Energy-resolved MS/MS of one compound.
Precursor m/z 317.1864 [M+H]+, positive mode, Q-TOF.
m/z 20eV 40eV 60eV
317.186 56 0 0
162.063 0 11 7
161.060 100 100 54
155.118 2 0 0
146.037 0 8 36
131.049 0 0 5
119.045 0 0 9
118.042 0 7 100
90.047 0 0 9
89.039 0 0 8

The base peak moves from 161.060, C10H9O2+, at the lowest energy to 118.042, C8H6O+, at the highest.
Deduce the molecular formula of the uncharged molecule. C18H24N2O3
SMILES: O(C)c1ccc2oc(CN3CCCC(C(=O)N(C)C)C3)cc2c1
